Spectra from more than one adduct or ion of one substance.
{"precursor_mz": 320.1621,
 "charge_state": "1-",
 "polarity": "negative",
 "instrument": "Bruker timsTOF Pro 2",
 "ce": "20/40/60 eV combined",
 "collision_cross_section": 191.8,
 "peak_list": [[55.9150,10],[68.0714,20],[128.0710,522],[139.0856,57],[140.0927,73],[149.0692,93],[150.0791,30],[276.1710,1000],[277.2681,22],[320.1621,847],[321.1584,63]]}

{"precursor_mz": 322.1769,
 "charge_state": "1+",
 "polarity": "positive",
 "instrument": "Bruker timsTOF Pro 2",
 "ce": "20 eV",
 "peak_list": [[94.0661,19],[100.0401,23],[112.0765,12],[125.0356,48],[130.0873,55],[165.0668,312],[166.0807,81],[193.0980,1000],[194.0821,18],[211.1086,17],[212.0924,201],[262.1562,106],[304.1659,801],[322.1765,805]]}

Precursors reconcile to 321.1694 from 320.1621 as [M-H]-, 321.1696 from 322.1769 as [M+H]+.
Predicted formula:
C16H23N3O4
Which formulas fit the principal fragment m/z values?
from the [M-H]- precursor, 276.1710 C15H22N3O2-, 139.0856 C7H11N2O-, 128.0710 C6H10NO2-
Can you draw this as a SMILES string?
O=C(O)CC1CCCN1C(=O)CCc1nc(C2CCCC2)no1
